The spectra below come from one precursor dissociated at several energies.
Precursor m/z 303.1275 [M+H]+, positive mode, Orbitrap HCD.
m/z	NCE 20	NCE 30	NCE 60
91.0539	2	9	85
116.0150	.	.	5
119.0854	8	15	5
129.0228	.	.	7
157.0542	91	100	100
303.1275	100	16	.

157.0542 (C5H9N4S+) becomes the base peak at high energy, while 303.1275 (C15H19N4OS+) holds that role at low energy.
fragments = 157.0542 C5H9N4S+; 119.0854 C9H11+; 91.0539 C7H7+
formula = C15H18N4OS
smiles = CCC(C(=O)Nc1nnc2n1CCCS2)c1ccccc1
